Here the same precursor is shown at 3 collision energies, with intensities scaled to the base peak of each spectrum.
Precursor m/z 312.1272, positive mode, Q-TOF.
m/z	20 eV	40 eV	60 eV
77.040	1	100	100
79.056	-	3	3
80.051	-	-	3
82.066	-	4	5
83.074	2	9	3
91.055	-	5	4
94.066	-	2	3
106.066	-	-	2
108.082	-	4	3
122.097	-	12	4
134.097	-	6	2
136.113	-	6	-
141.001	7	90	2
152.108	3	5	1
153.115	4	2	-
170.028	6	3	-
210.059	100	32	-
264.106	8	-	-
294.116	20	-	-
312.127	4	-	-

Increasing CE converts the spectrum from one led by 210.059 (C10H12NO2S+) to one led by 77.040 (C6H5+).
Q: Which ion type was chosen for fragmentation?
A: [M+H]+
Q: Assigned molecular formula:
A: C15H21NO4S
Q: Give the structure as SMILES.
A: O=S(=O)(c1ccccc1)N1CCCC1C1COCCC1O
Q: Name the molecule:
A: 3-[1-(benzenesulfonyl)pyrrolidin-2-yl]oxan-4-ol
